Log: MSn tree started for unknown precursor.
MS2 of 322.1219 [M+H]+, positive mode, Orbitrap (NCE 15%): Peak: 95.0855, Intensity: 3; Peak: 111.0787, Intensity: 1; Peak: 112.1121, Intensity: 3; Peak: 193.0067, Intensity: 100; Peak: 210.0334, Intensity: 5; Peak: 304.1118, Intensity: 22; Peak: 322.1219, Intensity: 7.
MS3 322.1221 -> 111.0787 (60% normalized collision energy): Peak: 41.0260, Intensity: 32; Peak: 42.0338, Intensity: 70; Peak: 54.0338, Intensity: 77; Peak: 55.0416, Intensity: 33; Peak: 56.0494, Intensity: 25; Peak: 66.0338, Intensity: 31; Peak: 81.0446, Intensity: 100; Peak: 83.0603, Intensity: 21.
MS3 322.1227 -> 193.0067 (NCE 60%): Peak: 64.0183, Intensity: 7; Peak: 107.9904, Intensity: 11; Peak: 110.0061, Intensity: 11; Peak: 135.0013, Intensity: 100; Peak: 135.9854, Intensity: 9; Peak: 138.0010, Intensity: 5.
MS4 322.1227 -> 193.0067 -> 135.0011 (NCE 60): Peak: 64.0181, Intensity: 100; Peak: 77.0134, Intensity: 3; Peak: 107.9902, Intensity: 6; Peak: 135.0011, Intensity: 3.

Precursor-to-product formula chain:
C15H20N3O3S+ -(C7H15NO)-> C8H5N2O2S+ -(C2H2O2)-> C6H3N2S+
Formula: C15H19N3O3S
Smiles: O=C(Cn1cnc2sccc2c1=O)NCC1(O)CCCCC1
